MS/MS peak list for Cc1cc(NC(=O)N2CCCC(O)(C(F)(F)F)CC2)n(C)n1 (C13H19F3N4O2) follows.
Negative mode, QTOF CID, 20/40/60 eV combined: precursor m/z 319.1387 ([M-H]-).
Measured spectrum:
249.1355: 100% C12H17N4O2-
112.0761: 97% C6H10NO-
319.1390: 94% C13H18F3N4O2-
110.0718: 88% C5H8N3-
182.0791: 38%
95.0480: 27%
68.9950: 17% CF3-
138.0560: 16% C7H8NO2-
108.0550: 3% C5H6N3-
Ion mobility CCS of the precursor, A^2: 188.2
